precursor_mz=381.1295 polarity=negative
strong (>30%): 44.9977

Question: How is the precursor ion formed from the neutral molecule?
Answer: [M+HCOO]-
Question: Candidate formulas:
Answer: C15H15F3N6 (+0.8 ppm), C17H21FN2O2S (+1.5 ppm), C16H23ClF2O3 (+2.7 ppm); 30 CHNOPSFCl formulas within 5 ppm
Question: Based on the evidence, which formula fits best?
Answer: C15H15F3N6
Question: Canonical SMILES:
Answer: n1nc(-c2cccc(NC)c2)cn1Cc1cc(C(F)(F)F)nn1C
Question: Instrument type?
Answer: Orbitrap ID-X
Question: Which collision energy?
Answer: 60% (normalized)
